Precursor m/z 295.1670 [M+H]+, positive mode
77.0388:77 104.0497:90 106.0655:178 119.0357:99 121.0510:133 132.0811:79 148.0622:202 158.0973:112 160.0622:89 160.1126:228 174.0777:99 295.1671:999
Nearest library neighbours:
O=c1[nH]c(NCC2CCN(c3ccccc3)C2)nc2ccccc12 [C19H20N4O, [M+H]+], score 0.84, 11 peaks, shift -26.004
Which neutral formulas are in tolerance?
C13H27O5P (+0.4 ppm), C16H18N6 (+1.5 ppm), C13H24F2N2OS (+6.7 ppm), C9H23N6O3P (+9.5 ppm); 21 CHNOPSFCl formulas within 10 ppm
Chemical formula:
C16H18N6
Annotated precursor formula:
C16H19N6+
Structure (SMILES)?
c1ccc(N2CCC(CNc3ncnc4nc[nH]c34)C2)cc1
Instrument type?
Bruker timsTOF Pro 2
Energy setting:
20/40/60 eV combined
CCS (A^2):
165.3
